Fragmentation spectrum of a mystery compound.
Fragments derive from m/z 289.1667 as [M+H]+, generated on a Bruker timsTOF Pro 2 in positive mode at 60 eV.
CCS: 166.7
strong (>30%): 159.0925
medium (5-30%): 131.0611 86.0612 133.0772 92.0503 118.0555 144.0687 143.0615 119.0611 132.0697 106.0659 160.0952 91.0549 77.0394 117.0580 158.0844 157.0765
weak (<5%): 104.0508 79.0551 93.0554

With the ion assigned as [M+H]+, the free molecule has mass 289.1667 - 1.0073 = 288.1594.
Of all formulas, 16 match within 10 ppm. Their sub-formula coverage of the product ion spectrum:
C8H20N10S +0.4 ppm, 36%
C12H21FN4O3 -1.2 ppm, 37%
C15H20N4O2 +2.8 ppm, 94%
C8H17FN10O +8.1 ppm, 92%
C10H18F2N8 -9.8 ppm, 44%
Result: C15H20N4O2 (+2.8 ppm, RDBE 8). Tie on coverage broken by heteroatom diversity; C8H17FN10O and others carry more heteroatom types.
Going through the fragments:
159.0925 C10H11N2+, loss of C5H10N2O2
144.0687 C9H8N2+, loss of C6H13N2O2
143.0615 C9H7N2+, loss of C6H14N2O2
133.0772 C8H9N2+, loss of C7H12N2O2
131.0611 C8H7N2+, loss of C7H14N2O2
92.0503 C6H6N+, loss of C9H15N3O2
86.0612 C4H8NO+, loss of C11H13N3O
Fragment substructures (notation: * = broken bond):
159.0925 *C(C)c1nc2ccccc2n1C
133.0772 *c1nc2ccccc2n1C
131.0611 *c1nc2ccccc2n1C
86.0612 *C1COCCN1
Result: N-[1-(1-methyl-1H-1,3-benzodiazol-2-yl)ethyl]morpholine-3-carboxamide | C15H20N4O2 | CC(NC(=O)C1COCCN1)c1nc2ccccc2n1C
